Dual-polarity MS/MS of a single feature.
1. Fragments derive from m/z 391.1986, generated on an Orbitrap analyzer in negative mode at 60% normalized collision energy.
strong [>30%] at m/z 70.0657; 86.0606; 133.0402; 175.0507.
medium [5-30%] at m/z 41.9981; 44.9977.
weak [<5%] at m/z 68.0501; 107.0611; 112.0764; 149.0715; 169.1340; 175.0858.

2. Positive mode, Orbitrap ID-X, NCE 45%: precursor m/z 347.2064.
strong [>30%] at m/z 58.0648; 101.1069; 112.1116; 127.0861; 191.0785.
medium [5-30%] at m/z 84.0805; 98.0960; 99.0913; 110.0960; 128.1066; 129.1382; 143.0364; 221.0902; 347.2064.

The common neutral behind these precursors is 346.2004 from 391.1986 as [M+HCOO]-; 346.1991 from 347.2064 as [M+H]+.
Formula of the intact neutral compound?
C18H26N4O3
Fragment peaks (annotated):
from the [M+H]+ precursor, 127.0861 C6H11N2O+; 112.1116 C7H14N+; 110.0960 C7H12N+; 101.1069 C5H13N2+; 58.0648 C3H8N+
Any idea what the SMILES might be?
CC(=O)Nc1cccc(NC(=O)N2CCCN(C(=O)C(C)C)CC2)c1
